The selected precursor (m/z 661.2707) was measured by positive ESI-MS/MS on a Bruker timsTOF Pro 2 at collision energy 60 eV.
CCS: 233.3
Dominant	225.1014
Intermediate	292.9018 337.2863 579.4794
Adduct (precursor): [2M+H]+
Which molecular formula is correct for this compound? C16H18N4O4
SMILES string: O=C(c1cn(C2COCC2O)nn1)N1CCOc2ccccc2C1
